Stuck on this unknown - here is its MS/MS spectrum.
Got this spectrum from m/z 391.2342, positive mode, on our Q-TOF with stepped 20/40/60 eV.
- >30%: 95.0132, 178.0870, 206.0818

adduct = [M+H]+
neutral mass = 390.2267
precursor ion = C20H31N4O4+
fragments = 206.0818 C11H12NO3+; 178.0870 C10H12NO2+; 95.0132 C5H3O2+
formula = C20H30N4O4
rdbe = 8
groups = amide; tertiary amine; piperidine; piperazine; furan
smiles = C1CN(CC(=O)NC(C)C)CCN1C(=O)C1CCCCN1C(=O)c1ccco1
